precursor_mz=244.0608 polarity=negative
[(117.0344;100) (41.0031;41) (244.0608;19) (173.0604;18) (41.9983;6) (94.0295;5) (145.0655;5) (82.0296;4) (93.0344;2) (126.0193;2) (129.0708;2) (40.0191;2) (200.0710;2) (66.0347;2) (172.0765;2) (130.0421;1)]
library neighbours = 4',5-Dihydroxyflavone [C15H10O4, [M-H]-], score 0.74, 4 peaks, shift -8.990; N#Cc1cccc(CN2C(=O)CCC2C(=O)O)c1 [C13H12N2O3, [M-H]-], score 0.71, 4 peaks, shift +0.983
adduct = [M-H]-
candidate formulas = C8H12ClN5O2 (+0.5 ppm), C7H12N5O3P (+1.2 ppm), C11H13F2NOS (-2.1 ppm), C13H11NO4 (-3.0 ppm); 7 CHNOPSFCl formulas within 5 ppm
formula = C13H11NO4
diagnostic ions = 41.9983 = cyanate
smiles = O=C(NC1(C(=O)O)CC1)c1cc2ccccc2o1
instrument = Orbitrap ID-X, MSn scans merged into one pseudo-MS2
collision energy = stepped or merged NCE 20/30/40/60
